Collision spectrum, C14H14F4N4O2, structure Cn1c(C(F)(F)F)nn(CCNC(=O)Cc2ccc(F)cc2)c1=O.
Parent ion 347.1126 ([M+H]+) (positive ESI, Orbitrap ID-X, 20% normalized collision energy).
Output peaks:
>30% at m/z 211.0804 [C6H10F3N4O+].
5-30% at m/z 347.1129 [C14H15F4N4O2+]	194.0538 [C6H7F3N3O+]	109.0448 [C7H6F+].
<5% at m/z 329.1026 [C14H13F4N4O+]	180.0821 [C10H11FNO+].
